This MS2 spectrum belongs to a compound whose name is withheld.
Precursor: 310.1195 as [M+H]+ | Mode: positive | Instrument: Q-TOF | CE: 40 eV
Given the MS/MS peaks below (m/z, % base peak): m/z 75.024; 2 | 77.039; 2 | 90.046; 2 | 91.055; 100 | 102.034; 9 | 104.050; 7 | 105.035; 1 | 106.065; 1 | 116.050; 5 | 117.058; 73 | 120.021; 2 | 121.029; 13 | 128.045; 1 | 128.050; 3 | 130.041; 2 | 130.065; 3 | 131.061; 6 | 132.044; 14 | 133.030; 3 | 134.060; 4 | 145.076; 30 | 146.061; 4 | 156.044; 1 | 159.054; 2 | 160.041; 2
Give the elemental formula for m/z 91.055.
C7H7+
Interpret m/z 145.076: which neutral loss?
C8H7NO3
Diagnostic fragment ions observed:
91.055 = benzyl/tropylium
Elemental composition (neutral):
C17H15N3O3
Sum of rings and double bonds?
12
Suggested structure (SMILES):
NC(=O)c1ccccc1OCc1nc(Cc2ccccc2)no1
